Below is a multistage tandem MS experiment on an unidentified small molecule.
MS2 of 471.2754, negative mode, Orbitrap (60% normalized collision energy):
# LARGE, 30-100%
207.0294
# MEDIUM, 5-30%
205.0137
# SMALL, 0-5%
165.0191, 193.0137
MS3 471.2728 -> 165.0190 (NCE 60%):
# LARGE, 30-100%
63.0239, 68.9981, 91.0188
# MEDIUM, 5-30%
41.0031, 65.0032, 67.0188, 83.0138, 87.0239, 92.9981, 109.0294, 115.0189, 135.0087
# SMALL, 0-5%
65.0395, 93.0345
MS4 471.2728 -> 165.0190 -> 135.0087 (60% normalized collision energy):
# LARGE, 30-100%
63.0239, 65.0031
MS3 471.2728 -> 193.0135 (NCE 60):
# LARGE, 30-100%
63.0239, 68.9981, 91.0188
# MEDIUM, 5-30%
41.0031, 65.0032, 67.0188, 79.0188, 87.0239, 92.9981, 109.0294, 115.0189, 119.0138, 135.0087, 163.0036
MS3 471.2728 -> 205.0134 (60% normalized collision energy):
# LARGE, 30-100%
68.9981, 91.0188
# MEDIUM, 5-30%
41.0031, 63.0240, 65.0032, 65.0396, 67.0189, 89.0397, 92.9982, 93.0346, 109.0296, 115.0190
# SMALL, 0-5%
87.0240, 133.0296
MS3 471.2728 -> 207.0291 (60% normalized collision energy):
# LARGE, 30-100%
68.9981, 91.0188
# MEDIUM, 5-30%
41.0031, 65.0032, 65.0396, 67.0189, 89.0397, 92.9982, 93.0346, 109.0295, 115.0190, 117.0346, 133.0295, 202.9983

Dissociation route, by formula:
C28H39O6- -(C20H34O2)-> C8H5O4- -(CH2O)-> C7H3O3-
C28H39O6- -(C19H34O)-> C9H5O5-
C28H39O6- -(C18H34O)-> C10H5O5-
C28H39O6- -(C18H32O)-> C10H7O5-
{"adduct": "[M-H]-", "formula": "C28H40O6", "smiles": "CC(C)CC(c1c(O)c(C=O)c(O)c(C=O)c1O)C1(C)CCC2C1C1C(CCC2(C)O)C1(C)C", "main_family": "Myrtaceae"}
